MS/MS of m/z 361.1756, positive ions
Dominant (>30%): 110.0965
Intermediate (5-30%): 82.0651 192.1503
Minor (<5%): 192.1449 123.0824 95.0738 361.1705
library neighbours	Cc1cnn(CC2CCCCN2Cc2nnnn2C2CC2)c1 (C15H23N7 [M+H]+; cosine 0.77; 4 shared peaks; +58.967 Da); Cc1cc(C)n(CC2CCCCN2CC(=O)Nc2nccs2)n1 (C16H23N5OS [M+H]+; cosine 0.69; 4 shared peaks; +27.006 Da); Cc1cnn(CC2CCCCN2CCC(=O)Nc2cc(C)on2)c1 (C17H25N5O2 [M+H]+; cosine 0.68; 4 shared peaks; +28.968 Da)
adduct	[M+Na]+
formula	C18H22N6O
precursor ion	C18H22N6NaO+
fragments	192.1503 C11H18N3+; 110.0965 C7H12N+; 82.0651 C5H8N+
smiles	n1oc(CN2CCCCC2Cn2cc(C)cn2)nc1-c1ccccn1
instrument	Bruker timsTOF Pro 2
collision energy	40 eV
ccs	183.4
